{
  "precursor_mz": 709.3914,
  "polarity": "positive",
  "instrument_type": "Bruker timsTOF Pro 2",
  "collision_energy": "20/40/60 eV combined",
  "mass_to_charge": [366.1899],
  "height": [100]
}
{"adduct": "[2M+Na]+", "formula": "C18H25N5O2"}
